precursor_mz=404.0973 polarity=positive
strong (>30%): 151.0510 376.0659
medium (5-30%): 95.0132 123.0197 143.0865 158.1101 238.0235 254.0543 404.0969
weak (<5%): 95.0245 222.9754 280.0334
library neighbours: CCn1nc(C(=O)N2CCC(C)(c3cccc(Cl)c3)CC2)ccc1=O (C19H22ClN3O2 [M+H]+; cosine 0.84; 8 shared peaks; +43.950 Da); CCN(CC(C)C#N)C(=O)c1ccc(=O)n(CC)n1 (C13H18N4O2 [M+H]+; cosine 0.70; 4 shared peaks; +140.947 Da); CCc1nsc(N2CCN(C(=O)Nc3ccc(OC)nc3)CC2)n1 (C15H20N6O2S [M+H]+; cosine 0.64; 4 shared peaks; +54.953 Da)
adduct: [M+H]+
formula: C19H22BrN3O2
precursor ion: C19H23BrN3O2+
neutral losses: C2H4 (ethylene) to 376.0659
groups: amide, benzene ring, piperidine, aryl bromide
smiles: CCn1nc(C(=O)N2CCC(C)(c3ccc(Br)cc3)CC2)ccc1=O
instrument: Bruker timsTOF Pro 2
collision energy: 40 eV
ccs: 190.6
